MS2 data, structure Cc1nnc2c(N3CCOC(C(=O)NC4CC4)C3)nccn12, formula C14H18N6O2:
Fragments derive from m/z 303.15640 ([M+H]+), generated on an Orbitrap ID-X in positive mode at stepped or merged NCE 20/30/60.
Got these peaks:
S, over 30%: 218.10356 [C10H12N5O+]	303.15657 [C14H19N6O2+] | M, 5 to 30%: 121.05071 [C5H5N4+]	149.08202	135.06636 [C6H7N4+]	174.07746 [C8H8N5+]	151.06129	162.07729 [C7H8N5+]
